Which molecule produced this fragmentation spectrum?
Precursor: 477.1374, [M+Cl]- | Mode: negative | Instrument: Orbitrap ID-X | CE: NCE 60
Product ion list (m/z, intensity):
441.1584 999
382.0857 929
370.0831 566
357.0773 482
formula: C25H23ClN6
groups: tertiary amine; aniline nitrogen; benzene ring; piperazine; imidazole; aryl chloride
smiles: c1(Cl)ccc(-c2nc3ccc(-c4nc5ccc(N6CCN(C)CC6)cc5[nH]4)cc3[nH]2)cc1
